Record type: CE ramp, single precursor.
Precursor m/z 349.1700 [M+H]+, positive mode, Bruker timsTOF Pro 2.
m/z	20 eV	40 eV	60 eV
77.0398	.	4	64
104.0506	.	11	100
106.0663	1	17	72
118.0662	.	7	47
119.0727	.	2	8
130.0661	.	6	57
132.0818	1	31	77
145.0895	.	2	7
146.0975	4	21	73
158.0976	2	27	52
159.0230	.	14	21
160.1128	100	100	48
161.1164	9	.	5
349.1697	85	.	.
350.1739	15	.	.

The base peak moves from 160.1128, C11H14N+, at the lowest energy to 104.0506, C7H6N+, at the highest.
- What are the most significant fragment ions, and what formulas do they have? 160.1128 C11H14N+, 158.0976 C11H12N+, 146.0975 C10H12N+, 132.0818 C9H10N+, 130.0661 C9H8N+, 118.0662 C8H8N+, 106.0663 C7H8N+, 104.0506 C7H6N+
- What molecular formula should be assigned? C17H24N4O2S
- What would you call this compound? 1-ethyl-N-methyl-N-(1-phenylpiperidin-3-yl)-1H-pyrazole-4-sulfonamide
- Predicted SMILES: CCn1cc(S(=O)(=O)N(C)C2CCCN(c3ccccc3)C2)cn1
